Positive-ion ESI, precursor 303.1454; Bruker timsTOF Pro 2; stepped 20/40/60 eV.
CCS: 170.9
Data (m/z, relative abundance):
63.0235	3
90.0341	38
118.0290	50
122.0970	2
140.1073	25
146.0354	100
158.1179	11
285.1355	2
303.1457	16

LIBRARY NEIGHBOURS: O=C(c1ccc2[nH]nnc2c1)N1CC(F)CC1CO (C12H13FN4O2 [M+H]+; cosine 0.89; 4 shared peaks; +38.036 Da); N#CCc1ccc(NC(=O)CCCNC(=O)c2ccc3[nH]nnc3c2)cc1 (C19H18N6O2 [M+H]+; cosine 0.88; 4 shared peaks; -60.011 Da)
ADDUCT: [M+H]+
CANDIDATE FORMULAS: C15H18N4O3 (+0.8 ppm), C13H17F3N4O (+8.9 ppm), C15H23FO3S (+9.7 ppm); 34 CHNOPSFCl formulas within 10 ppm
FORMULA: C15H18N4O3
SMILES: C(CC(=O)O)C1CCCCN1C(=O)c1ccc2[nH]nnc2c1
